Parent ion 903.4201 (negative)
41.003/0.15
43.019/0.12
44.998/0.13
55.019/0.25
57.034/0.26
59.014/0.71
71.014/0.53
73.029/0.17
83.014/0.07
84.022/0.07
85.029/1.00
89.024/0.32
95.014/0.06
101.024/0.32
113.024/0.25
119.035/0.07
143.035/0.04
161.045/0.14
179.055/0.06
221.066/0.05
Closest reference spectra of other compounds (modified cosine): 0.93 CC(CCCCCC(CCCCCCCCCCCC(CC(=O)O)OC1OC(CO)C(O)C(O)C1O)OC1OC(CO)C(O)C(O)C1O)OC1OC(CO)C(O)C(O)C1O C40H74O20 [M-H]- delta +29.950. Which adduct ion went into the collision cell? [M+HCOO]-. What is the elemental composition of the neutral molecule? C42H66O18. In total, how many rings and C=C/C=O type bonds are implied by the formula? 10. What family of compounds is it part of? Steroids and steroid derivatives / Steroid lactones. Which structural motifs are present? lactone, alcohol, methoxy, glycoside, steroid-type tetracycle. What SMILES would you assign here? COC1C(O)C(OC2CCC3(C)C(CCC4C3CCC3(C)C(C5=CC(=O)OC5)CCC43O)C2)OC(C)C1OC1OC(COC2OC(CO)C(O)C(O)C2O)C(O)C(O)C1O. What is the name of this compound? Thevetin B. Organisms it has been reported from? Thevetia peruviana, Thevetia neriifolia, Cerbera manghas and others. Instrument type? Orbitrap ID-X, MSn scans merged into one pseudo-MS2. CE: merged NCE 20/30/40/60.
